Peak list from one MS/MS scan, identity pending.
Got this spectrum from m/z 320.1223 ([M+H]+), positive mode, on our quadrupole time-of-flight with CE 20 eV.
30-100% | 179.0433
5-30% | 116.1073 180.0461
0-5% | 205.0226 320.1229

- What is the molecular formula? C13H16F3N3O3
- Which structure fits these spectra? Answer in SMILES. O=C(NCC1CCCOC1)Nc1cc(C(F)(F)F)c[nH]c1=O
